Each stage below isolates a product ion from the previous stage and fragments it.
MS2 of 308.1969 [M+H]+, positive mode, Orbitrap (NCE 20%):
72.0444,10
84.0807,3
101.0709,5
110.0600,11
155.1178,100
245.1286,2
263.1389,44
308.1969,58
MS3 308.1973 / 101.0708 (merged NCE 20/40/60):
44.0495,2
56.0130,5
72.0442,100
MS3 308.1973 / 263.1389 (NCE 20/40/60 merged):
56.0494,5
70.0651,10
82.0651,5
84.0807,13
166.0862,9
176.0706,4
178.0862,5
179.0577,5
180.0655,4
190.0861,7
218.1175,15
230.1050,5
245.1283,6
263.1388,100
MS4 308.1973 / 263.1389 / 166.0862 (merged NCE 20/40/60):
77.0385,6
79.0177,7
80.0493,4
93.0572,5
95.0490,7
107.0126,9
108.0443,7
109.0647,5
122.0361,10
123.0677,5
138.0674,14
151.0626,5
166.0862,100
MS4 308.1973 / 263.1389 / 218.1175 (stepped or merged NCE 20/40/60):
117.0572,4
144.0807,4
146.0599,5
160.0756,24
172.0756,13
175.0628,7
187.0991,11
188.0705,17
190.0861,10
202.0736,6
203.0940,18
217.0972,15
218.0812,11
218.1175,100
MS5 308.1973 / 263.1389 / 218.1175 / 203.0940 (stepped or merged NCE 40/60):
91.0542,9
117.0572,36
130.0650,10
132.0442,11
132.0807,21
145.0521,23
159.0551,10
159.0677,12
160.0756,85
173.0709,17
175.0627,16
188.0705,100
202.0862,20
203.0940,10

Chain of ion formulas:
C16H26N3O3+, minus C12H17NO2 gives C4H9N2O+
C16H26N3O3+, minus C2H7N gives C14H19N2O3+, minus C5H7NO gives C9H12NO2+
C16H26N3O3+, minus C2H7N gives C14H19N2O3+, minus CH3NO gives C13H16NO2+, minus CH3 gives C12H13NO2+
FORMULA	C16H25N3O3
SMILES	COc1cc(NC2CCCN(C(=O)N(C)C)C2)cc(OC)c1
